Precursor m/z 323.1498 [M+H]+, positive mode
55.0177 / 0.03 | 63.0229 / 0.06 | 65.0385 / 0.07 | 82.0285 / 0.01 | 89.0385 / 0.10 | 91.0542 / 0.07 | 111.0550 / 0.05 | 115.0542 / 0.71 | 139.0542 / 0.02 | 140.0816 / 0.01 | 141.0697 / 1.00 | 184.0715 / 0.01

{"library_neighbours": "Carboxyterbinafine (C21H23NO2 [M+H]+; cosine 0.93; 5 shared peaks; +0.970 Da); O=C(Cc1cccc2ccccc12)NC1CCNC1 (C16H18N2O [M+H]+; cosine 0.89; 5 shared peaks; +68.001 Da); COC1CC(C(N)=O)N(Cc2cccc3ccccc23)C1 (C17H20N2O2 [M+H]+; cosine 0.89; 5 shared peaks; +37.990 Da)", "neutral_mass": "322.1430", "formula": "C18H18N4O2", "diagnostic_ions": "91.0542 = benzyl/tropylium", "smiles": "c1ccc2ccccc2c1CNC(=O)N1CC(c2nc(C)no2)C1", "instrument": "Orbitrap ID-X, MSn scans merged into one pseudo-MS2", "collision_energy": "NCE 15/20/40/60 merged"}
